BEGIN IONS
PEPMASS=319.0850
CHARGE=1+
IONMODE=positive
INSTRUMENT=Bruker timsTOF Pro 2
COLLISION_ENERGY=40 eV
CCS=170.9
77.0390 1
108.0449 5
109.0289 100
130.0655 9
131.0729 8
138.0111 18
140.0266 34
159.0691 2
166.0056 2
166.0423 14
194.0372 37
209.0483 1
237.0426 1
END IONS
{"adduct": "[M+H]+", "formula": "C16H15ClN2O3", "smiles": "Cc1ccc(C(=O)NC2CCN(c3ccccc3Cl)C2=O)o1"}
